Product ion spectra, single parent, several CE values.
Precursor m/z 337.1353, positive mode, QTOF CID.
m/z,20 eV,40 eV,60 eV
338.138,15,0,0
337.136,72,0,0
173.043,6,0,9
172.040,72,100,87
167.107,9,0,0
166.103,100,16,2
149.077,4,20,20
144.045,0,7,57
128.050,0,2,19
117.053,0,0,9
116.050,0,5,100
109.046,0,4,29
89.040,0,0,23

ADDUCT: [M+H]+
FRAGMENTS: 172.040 C10H6NO2+; 166.103 C10H13FN+; 149.077 C10H10F+; 109.046 C7H6F+
FORMULA: C20H17FN2O2
SMILES: c12ccccc1c(=O)c(C(=O)N1CCc3cc(F)ccc3C1C)c[nH]2
